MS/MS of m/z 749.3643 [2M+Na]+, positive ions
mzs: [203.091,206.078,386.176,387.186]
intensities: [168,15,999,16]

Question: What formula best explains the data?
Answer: C18H23F2N5O
Question: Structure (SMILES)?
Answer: CN(C)CCn1ccc(NC(=O)NC2(c3c(F)cccc3F)CCC2)n1
Question: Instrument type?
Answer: Bruker timsTOF Pro 2
Question: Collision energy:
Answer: 60 eV
Question: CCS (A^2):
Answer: 260.7
